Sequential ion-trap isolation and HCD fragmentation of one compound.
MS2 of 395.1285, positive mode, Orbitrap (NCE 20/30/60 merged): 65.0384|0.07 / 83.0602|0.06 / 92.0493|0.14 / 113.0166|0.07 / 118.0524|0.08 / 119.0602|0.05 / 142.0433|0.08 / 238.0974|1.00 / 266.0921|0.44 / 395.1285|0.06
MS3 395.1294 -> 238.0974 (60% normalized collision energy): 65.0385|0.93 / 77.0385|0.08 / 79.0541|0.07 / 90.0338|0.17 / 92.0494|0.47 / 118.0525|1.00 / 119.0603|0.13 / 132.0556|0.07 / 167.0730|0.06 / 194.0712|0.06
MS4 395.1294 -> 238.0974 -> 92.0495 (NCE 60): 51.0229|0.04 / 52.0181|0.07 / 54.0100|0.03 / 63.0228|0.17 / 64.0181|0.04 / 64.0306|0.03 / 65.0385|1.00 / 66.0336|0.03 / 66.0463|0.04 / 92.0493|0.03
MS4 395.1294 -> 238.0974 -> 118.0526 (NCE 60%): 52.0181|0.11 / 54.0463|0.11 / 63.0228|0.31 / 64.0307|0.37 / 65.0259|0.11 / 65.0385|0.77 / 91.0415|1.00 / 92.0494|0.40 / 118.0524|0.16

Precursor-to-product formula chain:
C19H19N6O2S+ -(C5H7N3OS)-> C14H12N3O+
Q: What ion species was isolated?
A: [M+H]+
Q: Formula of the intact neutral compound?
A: C19H18N6O2S
Q: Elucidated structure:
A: CCc1nnc(NC(=O)COc2ccc(C)cc2-n2nc3ccccc3n2)s1
Q: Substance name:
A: 2-[2-(2H-1,2,3-benzotriazol-2-yl)-4-methylphenoxy]-N-(5-ethyl-1,3,4-thiadiazol-2-yl)acetamide
